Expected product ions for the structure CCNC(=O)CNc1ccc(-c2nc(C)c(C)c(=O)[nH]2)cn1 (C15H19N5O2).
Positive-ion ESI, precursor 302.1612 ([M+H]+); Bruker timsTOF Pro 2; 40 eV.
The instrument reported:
229.109 (100), 200.082 (15), 202.098 (7), 132.056 (3), 147.067 (2)
CCS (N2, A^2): 177.4
